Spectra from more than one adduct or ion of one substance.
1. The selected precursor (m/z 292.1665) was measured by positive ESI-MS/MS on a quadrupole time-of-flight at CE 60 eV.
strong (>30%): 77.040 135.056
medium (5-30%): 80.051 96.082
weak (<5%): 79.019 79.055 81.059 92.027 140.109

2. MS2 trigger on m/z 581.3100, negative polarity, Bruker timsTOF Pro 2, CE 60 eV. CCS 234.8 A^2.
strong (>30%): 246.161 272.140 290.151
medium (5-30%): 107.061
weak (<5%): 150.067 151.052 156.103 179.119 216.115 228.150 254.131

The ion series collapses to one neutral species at 291.1592 from 292.1665 as [M+H]+, 291.1586 from 581.3100 as [2M-H]-.
Proposed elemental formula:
C15H21N3O3
Can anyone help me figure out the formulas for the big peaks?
from the [2M-H]- precursor, 290.151 C15H20N3O3-; 272.140 C15H18N3O2-; 246.161 C14H20N3O-; 156.103 C8H14NO2-; 107.061 C6H7N2-
2D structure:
C1(c2cc(C(=O)N3CCCC(CCC(=O)O)C3)n[nH]2)CC1
Record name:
3-[1-(5-cyclopropyl-1H-pyrazole-3-carbonyl)piperidin-3-yl]propanoic acid
